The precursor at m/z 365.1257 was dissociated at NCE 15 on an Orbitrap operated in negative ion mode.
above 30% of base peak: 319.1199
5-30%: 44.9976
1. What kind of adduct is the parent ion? [M+HCOO]-
2. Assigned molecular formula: C18H16N4O2
3. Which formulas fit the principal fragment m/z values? 319.1199 C18H15N4O2-
4. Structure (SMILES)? O=C(NCCNC(=O)c1cnccn1)c1ccc2ccccc2c1
5. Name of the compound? N-[2-(2-naphthoylamino)ethyl]-2-pyrazinecarboxamide
